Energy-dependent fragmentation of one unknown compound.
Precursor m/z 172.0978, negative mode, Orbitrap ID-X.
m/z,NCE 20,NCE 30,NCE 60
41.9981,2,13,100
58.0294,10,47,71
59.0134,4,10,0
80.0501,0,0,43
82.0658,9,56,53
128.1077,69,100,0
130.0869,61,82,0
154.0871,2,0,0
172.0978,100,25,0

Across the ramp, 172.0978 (C8H14NO3-) is the base peak at the low end and 41.9981 (CNO-) at the high end.
Question: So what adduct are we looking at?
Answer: [M-H]-
Question: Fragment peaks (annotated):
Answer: 130.0869 C6H12NO2-; 128.1077 C7H14NO-; 82.0658 C5H8N-; 80.0501 C5H6N-; 58.0294 C2H4NO-; 41.9981 CNO-
Question: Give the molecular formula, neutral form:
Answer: C8H15NO3
Question: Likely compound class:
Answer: Lipids and lipid-like molecules > Fatty Acyls > Fatty acids and conjugates
Question: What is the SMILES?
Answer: CC(=O)NCCCCCC(=O)O
Question: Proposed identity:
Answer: 6-Acetamidohexanoic acid
